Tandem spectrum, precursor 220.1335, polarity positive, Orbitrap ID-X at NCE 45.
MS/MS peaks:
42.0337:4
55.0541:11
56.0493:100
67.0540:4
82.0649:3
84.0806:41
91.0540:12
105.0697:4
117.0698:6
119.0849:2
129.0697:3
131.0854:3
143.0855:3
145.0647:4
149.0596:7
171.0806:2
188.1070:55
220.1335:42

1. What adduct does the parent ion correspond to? [M+H]+
2. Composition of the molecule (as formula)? C13H17NO2
3. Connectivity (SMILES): COC(=O)c1cccc(C2CCNCC2)c1
